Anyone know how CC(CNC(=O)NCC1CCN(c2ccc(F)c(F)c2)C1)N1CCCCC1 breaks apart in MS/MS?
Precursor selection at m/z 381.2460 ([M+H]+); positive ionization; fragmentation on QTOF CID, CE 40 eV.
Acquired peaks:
296.1574 = 27 <C15H20F2N3O+>; 239.0993 = 14 <C12H13F2N2O+>; 196.0940 = 11 <C11H12F2N+>; 194.0782 = 12 <C11H10F2N+>; 169.1345 = 100 <C9H17N2O+>; 167.1187 = 12 <C9H15N2O+>; 126.1286 = 14 <C8H16N+>; 113.0720 = 8 <C5H9N2O+>; 86.0971 = 3 <C5H12N+>; 86.0602 = 3 <C4H8NO+>
